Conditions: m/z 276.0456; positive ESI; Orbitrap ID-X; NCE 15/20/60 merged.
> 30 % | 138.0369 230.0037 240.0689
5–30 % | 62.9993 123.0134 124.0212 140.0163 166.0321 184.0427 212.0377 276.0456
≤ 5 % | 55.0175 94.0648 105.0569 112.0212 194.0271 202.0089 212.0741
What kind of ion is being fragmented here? [M+H]+. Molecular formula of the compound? C11H14ClNO3S. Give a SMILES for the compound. CCOC(=O)C(=C(O)C(C)Cl)c1nc(C)cs1.
